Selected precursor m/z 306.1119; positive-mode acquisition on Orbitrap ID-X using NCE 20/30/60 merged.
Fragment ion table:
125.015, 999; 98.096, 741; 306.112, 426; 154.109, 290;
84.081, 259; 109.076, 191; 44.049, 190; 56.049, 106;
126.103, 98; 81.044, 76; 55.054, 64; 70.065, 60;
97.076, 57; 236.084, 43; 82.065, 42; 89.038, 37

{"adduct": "[M+H]+", "formula": "C14H16ClN5O", "smiles": "O=C(Cc1cccc(Cl)c1)N1CCCC(c2nn[nH]n2)C1"}
